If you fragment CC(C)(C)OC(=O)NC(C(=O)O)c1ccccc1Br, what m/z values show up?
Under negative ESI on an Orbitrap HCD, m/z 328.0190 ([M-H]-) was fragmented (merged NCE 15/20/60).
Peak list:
strong (>30%): 78.9182
medium (5-30%): 241.9449 284.0276
weak (<5%): 41.9980 209.9546
